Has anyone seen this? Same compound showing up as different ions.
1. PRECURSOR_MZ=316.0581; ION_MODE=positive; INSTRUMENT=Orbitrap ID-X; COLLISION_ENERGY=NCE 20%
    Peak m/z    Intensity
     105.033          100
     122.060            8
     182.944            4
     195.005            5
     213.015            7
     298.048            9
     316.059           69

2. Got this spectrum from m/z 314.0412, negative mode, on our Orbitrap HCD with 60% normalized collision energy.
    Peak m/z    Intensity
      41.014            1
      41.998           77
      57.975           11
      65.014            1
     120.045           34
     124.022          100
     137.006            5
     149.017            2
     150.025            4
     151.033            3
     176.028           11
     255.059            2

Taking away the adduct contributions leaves 315.0508 from 316.0581 as [M+H]+, 315.0485 from 314.0412 as [M-H]-.
Provide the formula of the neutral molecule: C15H13N3OS2. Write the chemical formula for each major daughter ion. from the [M+H]+ precursor, 298.048 C15H12N3S2+; 213.015 C8H9N2OS2+; 195.005 C8H7N2S2+; 122.060 C7H8NO+; 105.033 C7H5O+. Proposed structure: Cc1sc(NC(=S)NC(=O)c2ccccc2)c(C#N)c1C.
